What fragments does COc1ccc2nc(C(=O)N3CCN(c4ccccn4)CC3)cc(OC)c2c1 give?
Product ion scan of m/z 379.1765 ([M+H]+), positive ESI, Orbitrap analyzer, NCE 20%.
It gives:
121.076	5	C7H9N2+
206.081	5
234.077	3
259.108	17	C14H15N2O3+
361.166	6	C21H21N4O2+
379.177	100	C21H23N4O3+
